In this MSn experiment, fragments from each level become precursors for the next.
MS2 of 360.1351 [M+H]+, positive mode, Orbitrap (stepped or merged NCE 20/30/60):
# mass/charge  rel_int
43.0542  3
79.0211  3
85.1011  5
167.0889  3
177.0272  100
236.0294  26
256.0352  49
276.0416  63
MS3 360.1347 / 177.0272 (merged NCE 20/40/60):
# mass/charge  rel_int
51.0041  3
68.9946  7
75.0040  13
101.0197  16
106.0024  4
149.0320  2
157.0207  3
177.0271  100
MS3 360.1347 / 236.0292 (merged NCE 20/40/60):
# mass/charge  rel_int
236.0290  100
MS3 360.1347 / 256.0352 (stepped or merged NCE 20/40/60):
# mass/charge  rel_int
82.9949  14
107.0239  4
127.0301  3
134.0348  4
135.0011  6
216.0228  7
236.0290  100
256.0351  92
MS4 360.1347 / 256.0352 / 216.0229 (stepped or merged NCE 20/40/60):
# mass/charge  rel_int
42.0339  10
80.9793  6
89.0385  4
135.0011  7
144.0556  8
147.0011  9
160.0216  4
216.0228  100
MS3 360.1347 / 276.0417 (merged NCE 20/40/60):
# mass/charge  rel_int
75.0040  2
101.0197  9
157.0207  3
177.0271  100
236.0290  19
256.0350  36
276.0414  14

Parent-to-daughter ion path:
C16H21F3N3OS+, minus C10H17NS gives C6H4F3N2O+
C16H21F3N3OS+, minus C6H14F2 gives C10H7FN3OS+
C16H21F3N3OS+, minus C6H13F gives C10H8F2N3OS+, minus F2H2 gives C10H6N3OS+
C16H21F3N3OS+, minus C6H12 gives C10H9F3N3OS+
MolecularFormula: C16H20F3N3OS. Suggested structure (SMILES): CC(C)CC(C)c1sccc1NC(=O)c1cn(C)nc1C(F)(F)F. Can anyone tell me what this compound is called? Penthiopyrad.
